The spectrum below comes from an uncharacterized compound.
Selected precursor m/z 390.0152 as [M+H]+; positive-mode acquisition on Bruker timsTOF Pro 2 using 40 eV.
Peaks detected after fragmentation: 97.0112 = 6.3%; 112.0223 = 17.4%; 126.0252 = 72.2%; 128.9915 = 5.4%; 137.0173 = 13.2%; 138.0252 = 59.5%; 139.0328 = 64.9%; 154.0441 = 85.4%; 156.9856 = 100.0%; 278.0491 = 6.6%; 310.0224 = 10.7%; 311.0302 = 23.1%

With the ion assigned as [M+H]+, the free molecule has mass 390.0152 - 1.0073 = 389.0079.
198 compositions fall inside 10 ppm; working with C14H13ClFN3O3S2 (+2.1 ppm; RDBE 9).
Diagnostic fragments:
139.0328 C6H7N2S+, loss of C8H7ClFNO3S
137.0173 C6H5N2S+, loss of C8H9ClFNO3S
Identity: N-[5-(3-chloro-4-fluorobenzoyl)-4H,5H,6H,7H-[1,3]thiazolo[5,4-c]pyridin-2-yl]methanesulfonamide, C14H13ClFN3O3S2, structure CS(=O)(=O)Nc1nc2c(s1)CN(C(=O)c1ccc(F)c(Cl)c1)CC2.
